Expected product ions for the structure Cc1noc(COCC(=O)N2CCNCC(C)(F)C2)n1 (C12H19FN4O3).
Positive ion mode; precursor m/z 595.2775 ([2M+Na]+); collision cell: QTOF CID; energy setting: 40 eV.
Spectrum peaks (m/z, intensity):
+++ (30-100%)	309.134 [C12H19FN4NaO3+]
++ (5-30%)	160.112
Collision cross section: 233.3
